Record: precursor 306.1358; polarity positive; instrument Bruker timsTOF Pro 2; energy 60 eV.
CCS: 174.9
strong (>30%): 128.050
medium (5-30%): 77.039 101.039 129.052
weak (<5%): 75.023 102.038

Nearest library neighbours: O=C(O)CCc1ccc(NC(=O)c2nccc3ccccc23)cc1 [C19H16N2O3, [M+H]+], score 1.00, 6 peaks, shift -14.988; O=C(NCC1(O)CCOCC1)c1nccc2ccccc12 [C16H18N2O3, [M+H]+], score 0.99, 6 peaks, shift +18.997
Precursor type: [M+H]+
Best-fit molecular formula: C17H15N5O
Formula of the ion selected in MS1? C17H16N5O+
Label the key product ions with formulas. 128.050 C9H6N+, 77.039 C6H5+
Structure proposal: c1cc2ccccc2nc1C(=O)Nc1nn(C(C)C)cc1C#N
Proper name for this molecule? N-[4-cyano-1-(propan-2-yl)-1H-pyrazol-3-yl]quinoline-2-carboxamide
